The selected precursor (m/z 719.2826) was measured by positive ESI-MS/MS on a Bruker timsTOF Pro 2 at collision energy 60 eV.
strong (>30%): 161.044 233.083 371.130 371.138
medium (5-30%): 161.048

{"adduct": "[2M+Na]+", "formula": "C16H21ClN6O", "fragments": "161.044 C5H6N4NaO+", "rdbe": "9", "smiles": "Cc1n[nH]c(CNC(=O)NCC2CCN(c3ccccc3Cl)C2)n1", "name": "1-{[1-(2-chlorophenyl)pyrrolidin-3-yl]methyl}-3-[(3-methyl-1H-1,2,4-triazol-5-yl)methyl]urea"}
